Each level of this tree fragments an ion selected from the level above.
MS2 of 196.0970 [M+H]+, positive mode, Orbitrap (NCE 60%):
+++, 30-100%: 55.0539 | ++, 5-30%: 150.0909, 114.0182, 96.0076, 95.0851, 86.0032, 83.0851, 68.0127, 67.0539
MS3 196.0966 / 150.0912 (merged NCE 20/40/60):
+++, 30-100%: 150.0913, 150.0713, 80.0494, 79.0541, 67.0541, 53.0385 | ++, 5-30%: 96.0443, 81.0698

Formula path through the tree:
C10H14NO3+, minus CH2O2 gives C9H12NO+
Question: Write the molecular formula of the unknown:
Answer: C10H13NO3
Question: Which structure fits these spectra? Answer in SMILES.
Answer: O=C(O)c1coc(C2CCCCC2)n1
Question: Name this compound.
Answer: 2-Cyclohexyl-oxazole-4-carboxylic acid
